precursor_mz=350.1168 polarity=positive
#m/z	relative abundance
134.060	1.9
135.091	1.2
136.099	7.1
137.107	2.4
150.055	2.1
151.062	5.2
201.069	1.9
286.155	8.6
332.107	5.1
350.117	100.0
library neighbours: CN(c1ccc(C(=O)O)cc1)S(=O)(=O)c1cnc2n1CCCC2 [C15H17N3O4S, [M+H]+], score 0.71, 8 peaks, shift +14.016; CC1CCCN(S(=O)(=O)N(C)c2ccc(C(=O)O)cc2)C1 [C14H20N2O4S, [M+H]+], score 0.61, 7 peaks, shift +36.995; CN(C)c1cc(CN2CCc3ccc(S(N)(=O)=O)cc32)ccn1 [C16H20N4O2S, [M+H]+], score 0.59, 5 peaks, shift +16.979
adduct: [M+H]+
formula: C16H19N3O4S
smiles: CN(c1ccc(C(=O)O)cc1)S(=O)(=O)c1c2c(nn1C)CCCC2
instrument: Orbitrap ID-X
collision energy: 20% (normalized)
